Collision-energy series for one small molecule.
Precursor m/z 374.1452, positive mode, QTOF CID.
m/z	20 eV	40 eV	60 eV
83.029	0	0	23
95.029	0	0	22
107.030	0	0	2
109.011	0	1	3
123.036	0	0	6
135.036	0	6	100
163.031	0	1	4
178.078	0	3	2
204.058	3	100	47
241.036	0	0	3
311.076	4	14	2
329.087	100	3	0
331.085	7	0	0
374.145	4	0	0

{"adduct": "[M+H]+", "formula": "C18H20FN5OS", "smiles": "c1(C)nc(C(=O)NCC(c2cccs2)N(C)C)nn1-c1ccc(F)cc1"}
